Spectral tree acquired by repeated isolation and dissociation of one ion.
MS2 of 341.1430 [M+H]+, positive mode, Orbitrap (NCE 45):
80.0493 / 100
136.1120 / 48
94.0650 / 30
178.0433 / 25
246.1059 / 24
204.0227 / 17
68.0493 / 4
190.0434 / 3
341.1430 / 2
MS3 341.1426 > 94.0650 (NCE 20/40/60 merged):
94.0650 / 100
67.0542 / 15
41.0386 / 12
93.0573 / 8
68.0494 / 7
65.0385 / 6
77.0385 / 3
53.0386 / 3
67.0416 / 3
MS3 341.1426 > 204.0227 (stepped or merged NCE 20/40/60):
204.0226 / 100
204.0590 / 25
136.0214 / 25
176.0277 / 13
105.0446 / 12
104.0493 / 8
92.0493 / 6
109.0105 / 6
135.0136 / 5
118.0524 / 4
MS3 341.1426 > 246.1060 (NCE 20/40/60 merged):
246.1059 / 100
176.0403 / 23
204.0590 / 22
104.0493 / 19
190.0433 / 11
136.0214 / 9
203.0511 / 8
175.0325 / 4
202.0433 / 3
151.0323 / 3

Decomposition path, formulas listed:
C18H21N4OS+ -(C12H13N3OS)-> C6H8N+
C18H21N4OS+ -(C9H15N)-> C9H6N3OS+
C18H21N4OS+ -(C5H5NO)-> C13H16N3S+
Molecular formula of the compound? C18H20N4OS. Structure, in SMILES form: CC(C)CC(C(=O)Nc1nc(-c2cccnc2)cs1)n1cccc1.
